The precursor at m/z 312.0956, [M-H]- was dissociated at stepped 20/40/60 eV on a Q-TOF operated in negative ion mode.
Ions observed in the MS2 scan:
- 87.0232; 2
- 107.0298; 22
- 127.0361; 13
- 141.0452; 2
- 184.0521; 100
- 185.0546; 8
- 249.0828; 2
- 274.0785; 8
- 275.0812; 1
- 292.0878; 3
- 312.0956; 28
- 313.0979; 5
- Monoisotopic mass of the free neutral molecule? 313.1027
- Precursor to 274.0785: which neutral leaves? FH3O
- Which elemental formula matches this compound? C17H13F2N3O
- From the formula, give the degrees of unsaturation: 12
- Which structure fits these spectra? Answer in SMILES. Cc1cc(F)c(C(=O)Nc2ccccc2-c2ncc[nH]2)cc1F
- Identify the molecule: 2,5-difluoro-N-[2-(1H-imidazol-2-yl)phenyl]-4-methylbenzamide
